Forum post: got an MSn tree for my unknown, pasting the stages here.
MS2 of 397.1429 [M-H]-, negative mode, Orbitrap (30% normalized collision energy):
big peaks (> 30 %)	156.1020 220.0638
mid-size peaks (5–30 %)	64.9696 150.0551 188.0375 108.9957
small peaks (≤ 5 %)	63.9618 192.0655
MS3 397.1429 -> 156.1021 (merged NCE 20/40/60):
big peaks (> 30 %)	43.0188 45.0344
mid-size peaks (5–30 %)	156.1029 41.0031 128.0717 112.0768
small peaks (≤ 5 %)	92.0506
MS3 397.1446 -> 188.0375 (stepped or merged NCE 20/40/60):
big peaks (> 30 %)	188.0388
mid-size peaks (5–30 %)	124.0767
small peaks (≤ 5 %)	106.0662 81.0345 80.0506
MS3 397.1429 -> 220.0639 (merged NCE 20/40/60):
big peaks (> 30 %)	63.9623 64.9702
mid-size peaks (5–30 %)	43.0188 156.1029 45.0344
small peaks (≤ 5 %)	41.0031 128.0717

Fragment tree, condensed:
C18H25N2O6S- -(C10H11NO4S)-> C8H14NO2-
C18H25N2O6S- -(C11H15NO3)-> C7H10NO3S-
C18H25N2O6S- -(C10H11NO2)-> C8H14NO4S-
Formula: C18H26N2O6S
Smiles: CCOC(=O)C1CCN(S(=O)(=O)CCNC(=O)c2ccc(OC)cc2)CC1
